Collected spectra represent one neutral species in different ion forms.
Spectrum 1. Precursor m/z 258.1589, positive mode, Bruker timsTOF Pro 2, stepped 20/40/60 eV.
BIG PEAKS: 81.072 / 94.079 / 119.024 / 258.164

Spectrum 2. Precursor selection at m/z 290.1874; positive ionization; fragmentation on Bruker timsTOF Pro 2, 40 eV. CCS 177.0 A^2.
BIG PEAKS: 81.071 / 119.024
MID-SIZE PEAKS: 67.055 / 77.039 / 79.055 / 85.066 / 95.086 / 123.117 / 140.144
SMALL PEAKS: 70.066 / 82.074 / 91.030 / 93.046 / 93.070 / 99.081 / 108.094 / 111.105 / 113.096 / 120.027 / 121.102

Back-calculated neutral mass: 289.1778 from 258.1589 as [M+H-CH3OH]+; 289.1801 from 290.1874 as [M+H]+.
Composition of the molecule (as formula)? C16H23N3O2
Annotated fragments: from the [M+H]+ precursor, 123.117 C9H15+, 119.024 C6H3N2O+, 95.086 C7H11+, 81.071 C6H9+, 79.055 C6H7+
SMILES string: C1(C)C(NC(=O)c2c[nH]c(C#N)c2)C(CC)(CC)C1OC
